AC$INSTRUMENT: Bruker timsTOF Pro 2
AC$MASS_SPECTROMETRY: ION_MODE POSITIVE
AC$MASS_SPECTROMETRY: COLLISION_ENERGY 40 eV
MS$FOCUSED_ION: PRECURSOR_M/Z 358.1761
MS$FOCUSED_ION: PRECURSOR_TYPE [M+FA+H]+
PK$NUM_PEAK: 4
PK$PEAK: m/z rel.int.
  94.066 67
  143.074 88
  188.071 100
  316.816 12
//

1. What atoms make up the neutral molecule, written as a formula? C18H21N3O2
2. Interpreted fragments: 188.071 C11H10NO2+; 143.074 C10H9N+; 94.066 C6H8N+
3. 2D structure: C1CC1Oc1ccccc1C(=O)N1CCCC(c2ncc[nH]2)C1
